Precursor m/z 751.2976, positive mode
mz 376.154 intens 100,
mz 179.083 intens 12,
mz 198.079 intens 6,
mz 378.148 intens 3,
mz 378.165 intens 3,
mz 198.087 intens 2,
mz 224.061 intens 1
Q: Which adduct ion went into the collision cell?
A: [2M+H]+
Q: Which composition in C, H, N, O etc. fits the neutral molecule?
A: C18H22ClN5O2
Q: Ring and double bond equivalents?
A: 10
Q: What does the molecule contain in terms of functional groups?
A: amide; piperidine; pyrazole; pyrimidine; aryl chloride
Q: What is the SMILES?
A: CC1Cc2c(C(=O)N3CCC(c4ncc(Cl)cn4)CC3)n[nH]c2C(C)O1
Q: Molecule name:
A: rac-5-chloro-2-{1-[(5R,7S)-5,7-dimethyl-1H,4H,5H,7H-pyrano[3,4-c]pyrazole-3-carbonyl]piperidin-4-yl}pyrimidine
Q: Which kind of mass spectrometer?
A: Bruker timsTOF Pro 2
Q: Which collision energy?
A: 20/40/60 eV combined
Q: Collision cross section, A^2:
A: 285.6
